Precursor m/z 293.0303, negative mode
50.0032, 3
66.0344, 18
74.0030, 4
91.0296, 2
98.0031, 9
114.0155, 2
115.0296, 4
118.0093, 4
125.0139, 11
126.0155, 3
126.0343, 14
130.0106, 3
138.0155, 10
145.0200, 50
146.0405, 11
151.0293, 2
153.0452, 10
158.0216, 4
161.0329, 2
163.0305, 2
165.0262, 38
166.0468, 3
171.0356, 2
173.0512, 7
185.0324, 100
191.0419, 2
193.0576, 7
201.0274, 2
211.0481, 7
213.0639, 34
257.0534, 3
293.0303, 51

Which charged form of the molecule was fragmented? [M-H]-
Formula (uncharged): C11H10ClF3N2O2
Product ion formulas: 213.0639 C10H8F3N2-; 185.0324 C8H4F3N2-; 165.0262 C8H3F2N2-
Calc. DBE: 6
Structure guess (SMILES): O=C(O)C1CCCN1c1ncc(C(F)(F)F)cc1Cl
Which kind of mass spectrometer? Orbitrap ID-X
Collision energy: merged NCE 15/20/60
